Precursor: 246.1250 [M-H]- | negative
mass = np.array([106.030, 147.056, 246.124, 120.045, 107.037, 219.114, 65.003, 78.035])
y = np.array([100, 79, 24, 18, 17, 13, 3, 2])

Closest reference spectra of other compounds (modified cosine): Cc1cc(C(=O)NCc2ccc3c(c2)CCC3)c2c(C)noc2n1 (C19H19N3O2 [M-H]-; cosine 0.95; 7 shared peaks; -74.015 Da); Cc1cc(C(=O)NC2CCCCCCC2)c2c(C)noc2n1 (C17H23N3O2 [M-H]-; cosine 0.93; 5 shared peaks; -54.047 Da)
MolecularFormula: C13H17N3O2
Precursor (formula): C13H16N3O2-
Give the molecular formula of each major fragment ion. 147.056 C8H7N2O-
Structural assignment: Cc1cc(C(=O)NCC(C)C)c2c(C)noc2n1
Which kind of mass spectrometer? Bruker timsTOF Pro 2
CE: 20/40/60 eV combined
Collision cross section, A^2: 169.3
